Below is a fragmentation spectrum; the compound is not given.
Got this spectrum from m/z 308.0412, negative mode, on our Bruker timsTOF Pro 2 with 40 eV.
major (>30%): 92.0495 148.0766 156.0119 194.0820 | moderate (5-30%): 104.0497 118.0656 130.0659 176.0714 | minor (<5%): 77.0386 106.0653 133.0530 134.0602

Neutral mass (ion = [M-H]-): 308.0412 + 1.0073 = 309.0485 Da.
formula_candidates=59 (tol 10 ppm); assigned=C11H13F2NO5S; error=+0.7 ppm; rdbe=5
Taking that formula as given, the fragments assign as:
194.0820 C10H12NO3-, loss of CF2O2S
176.0714 C10H10NO2-, loss of CH2F2O3S
148.0766 C9H10NO-, loss of C2H2F2O4S
130.0659 C9H8N-, loss of C2H4F2O5S
92.0495 C6H6N-, loss of C5H6F2O5S
Spectrum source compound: CC(O)(CNc1ccccc1S(=O)(=O)C(F)F)C(=O)O, C11H13F2NO5S.
